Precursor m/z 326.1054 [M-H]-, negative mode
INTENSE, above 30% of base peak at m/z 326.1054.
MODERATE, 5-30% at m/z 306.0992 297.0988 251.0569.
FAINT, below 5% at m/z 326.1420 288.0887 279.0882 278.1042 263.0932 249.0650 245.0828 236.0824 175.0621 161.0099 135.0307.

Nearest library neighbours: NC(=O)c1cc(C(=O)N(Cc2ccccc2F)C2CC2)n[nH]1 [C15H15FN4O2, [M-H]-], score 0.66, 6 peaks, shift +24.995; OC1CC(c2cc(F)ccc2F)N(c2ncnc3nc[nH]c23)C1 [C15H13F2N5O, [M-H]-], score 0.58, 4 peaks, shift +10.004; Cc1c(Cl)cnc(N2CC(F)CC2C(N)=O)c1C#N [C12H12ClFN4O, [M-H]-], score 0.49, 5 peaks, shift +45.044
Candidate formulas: C16H22FNOS2 (0.0 ppm), C16H14FN5O2 (-1.5 ppm), C10H22ClN5O3S (-1.6 ppm), C13H23F2NO2S2 (-3.5 ppm), C18H18ClN3O (-3.6 ppm); 26 CHNOPSFCl formulas within 5 ppm
Q: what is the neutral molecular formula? C16H14FN5O2
What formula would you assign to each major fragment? 306.0992 C16H12N5O2-; 288.0887 C16H10N5O-; 251.0569 C13H7N4O2-
Structure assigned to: N-cyclopropyl-N-[(2-fluorophenyl)methyl]-7-oxo-1H,6H,7H-pyrazolo[4,3-d]pyrimidine-3-carboxamide
In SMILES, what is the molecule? c1ccc(CN(C(=O)c2[nH]nc3c(=O)[nH]cnc23)C2CC2)c(F)c1
Which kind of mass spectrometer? Orbitrap ID-X
CE: 20% (normalized)
